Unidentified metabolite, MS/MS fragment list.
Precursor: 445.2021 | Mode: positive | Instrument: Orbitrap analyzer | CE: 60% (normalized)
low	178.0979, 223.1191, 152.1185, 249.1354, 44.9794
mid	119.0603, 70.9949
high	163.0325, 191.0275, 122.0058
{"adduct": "[M+H]+", "formula": "C21H28N6O3S", "smiles": "CCn1c(C2CCN(C(=O)c3sc(-n4cccc4)nc3C)CC2)nn(CCOC)c1=O"}
